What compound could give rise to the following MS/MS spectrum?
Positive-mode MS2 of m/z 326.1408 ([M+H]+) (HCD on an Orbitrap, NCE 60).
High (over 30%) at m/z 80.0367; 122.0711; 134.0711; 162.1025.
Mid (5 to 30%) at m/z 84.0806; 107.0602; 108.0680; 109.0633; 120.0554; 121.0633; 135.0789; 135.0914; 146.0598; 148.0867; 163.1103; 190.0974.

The [M+H]+ assignment implies a neutral mass of 326.1408 - 1.0073 = 325.1335 Da.
formula_candidates=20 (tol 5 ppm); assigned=C17H16FN5O; error=-1.1 ppm; rdbe=12
Working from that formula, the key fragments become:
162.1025 C9H12N3+, loss of C8H5FN2O
134.0711 C7H8N3+, loss of C10H9FN2O
122.0711 C6H8N3+, loss of C11H9FN2O
109.0633 C5H7N3+, loss of C12H10FN2O
80.0367 C4H4N2+, loss of C13H13FN3O
In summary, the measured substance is Fc1ccccc1-c1noc(-c2cncnc2N2CCCCC2)n1, of composition C17H16FN5O.
